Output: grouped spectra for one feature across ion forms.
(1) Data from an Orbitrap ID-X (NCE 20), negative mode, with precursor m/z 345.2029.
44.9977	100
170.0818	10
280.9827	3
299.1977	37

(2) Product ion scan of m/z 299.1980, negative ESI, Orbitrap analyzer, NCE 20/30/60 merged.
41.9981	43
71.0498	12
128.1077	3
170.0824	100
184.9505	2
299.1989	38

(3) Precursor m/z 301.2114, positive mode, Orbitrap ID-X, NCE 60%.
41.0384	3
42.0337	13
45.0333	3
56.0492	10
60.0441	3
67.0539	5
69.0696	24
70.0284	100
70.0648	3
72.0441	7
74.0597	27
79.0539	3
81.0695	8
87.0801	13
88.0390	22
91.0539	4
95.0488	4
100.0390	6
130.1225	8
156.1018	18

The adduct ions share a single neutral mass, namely 300.2047 from 345.2029 as [M+HCOO]-; 300.2053 from 299.1980 as [M-H]-; 300.2041 from 301.2114 as [M+H]+.
1. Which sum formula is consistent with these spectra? C15H28N2O4
2. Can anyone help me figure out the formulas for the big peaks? from the [M+HCOO]- precursor, 299.1977 C15H27N2O4-; 170.0818 C8H12NO3-
3. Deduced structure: CC(C)C1CN(C(=O)NCCC2(O)CCOCC2)CCO1
